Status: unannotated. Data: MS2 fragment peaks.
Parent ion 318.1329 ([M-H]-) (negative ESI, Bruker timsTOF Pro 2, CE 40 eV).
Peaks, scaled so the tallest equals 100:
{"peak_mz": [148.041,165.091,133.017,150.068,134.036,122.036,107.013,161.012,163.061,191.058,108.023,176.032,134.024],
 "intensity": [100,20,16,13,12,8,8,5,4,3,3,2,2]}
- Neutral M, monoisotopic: 319.1395
- m/z 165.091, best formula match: C10H13O2-
- What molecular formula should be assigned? C15H20F3NO3
- Can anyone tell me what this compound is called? 3,3,3-trifluoro-N-{1-[3-methoxy-4-(propan-2-yloxy)phenyl]ethyl}propanamide
- Enter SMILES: COc1cc(C(C)NC(=O)CC(F)(F)F)ccc1OC(C)C
